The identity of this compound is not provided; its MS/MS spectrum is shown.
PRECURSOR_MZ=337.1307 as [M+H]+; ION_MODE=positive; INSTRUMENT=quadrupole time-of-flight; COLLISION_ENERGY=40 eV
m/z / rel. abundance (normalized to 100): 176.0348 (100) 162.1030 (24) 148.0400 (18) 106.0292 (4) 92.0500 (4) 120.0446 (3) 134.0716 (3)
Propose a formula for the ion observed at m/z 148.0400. C8H6NO2+
What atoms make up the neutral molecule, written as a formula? C18H16N4O3
Total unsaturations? 13
Assigned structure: n1c(NC(=O)c2ccc3c(c2)OCC(=O)N3)n(CC)c2ccccc12
